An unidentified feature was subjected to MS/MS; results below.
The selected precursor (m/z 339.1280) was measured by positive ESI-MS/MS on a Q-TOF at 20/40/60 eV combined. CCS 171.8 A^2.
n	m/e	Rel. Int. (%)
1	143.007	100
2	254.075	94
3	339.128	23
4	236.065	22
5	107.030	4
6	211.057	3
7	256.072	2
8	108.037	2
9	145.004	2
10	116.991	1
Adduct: [M+H]+
Formula: C17H20ClFN2O2
Smiles: O=C(NC1CC1)C1CC2OCCC2N1Cc1cc(F)ccc1Cl
